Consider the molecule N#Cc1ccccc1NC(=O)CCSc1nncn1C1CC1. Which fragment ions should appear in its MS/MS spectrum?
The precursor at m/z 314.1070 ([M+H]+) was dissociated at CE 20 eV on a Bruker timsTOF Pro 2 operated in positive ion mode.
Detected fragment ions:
+++, 30-100%: m/z 142.044; 196.054
++, 5-30%: m/z 173.071
+, 0-5%: m/z 144.040; 155.060
